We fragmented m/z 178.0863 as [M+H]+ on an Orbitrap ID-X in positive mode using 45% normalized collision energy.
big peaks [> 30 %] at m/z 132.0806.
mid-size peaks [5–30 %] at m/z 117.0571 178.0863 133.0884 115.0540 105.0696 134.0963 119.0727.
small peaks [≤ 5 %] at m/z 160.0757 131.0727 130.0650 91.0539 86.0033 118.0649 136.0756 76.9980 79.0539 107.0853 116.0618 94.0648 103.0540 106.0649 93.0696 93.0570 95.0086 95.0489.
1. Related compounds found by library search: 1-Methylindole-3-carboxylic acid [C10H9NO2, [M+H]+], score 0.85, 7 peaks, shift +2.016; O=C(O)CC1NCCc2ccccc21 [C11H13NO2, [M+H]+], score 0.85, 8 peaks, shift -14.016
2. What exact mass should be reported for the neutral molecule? 177.0790
3. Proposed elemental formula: C10H11NO2
4. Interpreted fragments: 133.0884 C9H11N+, 132.0806 C9H10N+, 117.0571 C8H7N+, 115.0540 C9H7+, 105.0696 C8H9+
5. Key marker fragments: 91.0539 = benzyl/tropylium
6. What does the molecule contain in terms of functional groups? carboxylic acid, aniline nitrogen, benzene ring
7. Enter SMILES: O=C(O)Cc1ccc2c(c1)NCC2
